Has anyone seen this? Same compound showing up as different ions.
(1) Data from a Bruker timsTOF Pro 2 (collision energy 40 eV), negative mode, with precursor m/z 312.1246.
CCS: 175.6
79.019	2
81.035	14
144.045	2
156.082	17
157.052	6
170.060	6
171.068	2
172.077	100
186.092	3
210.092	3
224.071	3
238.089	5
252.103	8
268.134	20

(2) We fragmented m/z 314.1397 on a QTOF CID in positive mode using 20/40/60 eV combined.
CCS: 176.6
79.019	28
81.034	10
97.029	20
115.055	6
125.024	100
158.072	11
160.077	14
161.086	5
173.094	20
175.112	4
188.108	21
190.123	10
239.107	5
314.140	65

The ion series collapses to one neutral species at 313.1319 from 312.1246 as [M-H]-; 313.1324 from 314.1397 as [M+H]+.
formula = C18H19NO4
fragments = from the [M-H]- precursor, 268.134 C17H18NO2-, 252.103 C16H14NO2-, 172.077 C11H10NO-, 156.082 C11H10N-, 81.035 C5H5O-
smiles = COc1ccc2c(c1)C1(CC1)CN(Cc1ccc(C(=O)O)o1)C2
